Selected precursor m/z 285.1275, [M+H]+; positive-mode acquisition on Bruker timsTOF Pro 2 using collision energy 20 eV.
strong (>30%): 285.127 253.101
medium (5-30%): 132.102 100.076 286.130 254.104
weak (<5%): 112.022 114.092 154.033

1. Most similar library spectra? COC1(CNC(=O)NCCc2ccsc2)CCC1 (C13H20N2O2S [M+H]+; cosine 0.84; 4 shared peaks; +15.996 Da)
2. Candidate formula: C13H20N2O3S
3. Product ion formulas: 253.101 C12H17N2O2S+; 132.102 C6H14NO2+; 112.022 C5H6NS+; 100.076 C5H10NO+
4. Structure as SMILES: COCC1CC(O)CN1C(=O)CCc1scnc1C
